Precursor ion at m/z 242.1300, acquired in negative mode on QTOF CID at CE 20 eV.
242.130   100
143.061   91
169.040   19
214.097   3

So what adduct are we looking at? [M-H]-. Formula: C14H17N3O. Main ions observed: 214.097 C12H12N3O-; 169.040 C10H5N2O-; 143.061 C9H7N2-. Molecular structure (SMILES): CCN(CC)C(=O)Nc1cnc2ccccc2c1.
